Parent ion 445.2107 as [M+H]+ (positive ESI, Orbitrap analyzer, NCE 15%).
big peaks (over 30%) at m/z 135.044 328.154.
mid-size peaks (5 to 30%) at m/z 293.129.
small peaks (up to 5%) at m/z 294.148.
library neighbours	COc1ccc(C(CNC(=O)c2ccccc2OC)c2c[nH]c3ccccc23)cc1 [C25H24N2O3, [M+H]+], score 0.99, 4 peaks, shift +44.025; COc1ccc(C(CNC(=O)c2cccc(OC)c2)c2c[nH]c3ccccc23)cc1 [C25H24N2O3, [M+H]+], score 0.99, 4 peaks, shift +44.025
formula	C27H28N2O4
precursor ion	C27H29N2O4+
diagnostic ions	135.044 = methylenedioxybenzyl or methoxybenzoyl
smiles	CCOc1ccc(C(CNC(=O)c2ccccc2OC)c2c[nH]c3ccccc23)cc1OC
